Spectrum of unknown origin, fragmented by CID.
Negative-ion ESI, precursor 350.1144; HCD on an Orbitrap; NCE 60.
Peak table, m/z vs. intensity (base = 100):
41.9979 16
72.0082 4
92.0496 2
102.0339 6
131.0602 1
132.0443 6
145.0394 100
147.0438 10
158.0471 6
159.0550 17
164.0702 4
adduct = [M-H]-
formula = C19H17N3O4
smiles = c1nc2ccccc2c(=O)n1CC(=O)NC(Cc1ccccc1)C(=O)O
